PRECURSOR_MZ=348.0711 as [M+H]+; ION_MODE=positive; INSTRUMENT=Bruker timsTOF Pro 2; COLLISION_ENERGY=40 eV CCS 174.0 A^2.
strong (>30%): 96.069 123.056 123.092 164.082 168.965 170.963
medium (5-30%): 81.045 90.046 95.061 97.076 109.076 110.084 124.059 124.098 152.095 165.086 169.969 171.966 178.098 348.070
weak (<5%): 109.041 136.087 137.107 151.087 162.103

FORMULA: C16H18BrN3O
GROUPS: amide; benzene ring; pyrazole; aryl bromide
SMILES: C(c1cccc(Br)c1)N(C(=O)c1cc(C)nn1C)C1CC1
NAME: N-[(3-bromophenyl)methyl]-N-cyclopropyl-1,3-dimethyl-1H-pyrazole-5-carboxamide
